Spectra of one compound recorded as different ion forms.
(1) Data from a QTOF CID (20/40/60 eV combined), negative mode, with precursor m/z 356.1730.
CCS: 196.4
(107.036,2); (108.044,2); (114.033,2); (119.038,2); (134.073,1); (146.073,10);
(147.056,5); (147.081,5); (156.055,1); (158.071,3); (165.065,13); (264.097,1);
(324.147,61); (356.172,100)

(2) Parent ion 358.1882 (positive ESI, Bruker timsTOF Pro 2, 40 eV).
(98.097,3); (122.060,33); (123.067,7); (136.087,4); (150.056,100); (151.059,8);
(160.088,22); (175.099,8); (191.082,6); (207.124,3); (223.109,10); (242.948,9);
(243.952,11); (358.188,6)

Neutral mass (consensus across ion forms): 357.1803 from 356.1730 as [M-H]-, 357.1809 from 358.1882 as [M+H]+
1. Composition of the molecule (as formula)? C18H23N5O3
2. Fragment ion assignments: from the [M-H]- precursor, 324.147 C17H18N5O2-; 165.065 C8H9N2O2-; 147.056 C8H7N2O-; 146.073 C8H8N3-
3. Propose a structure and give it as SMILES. COc1cc(C(=O)N2CC(OC)CC2c2nc(C3CC3)n[nH]2)cc(C)n1
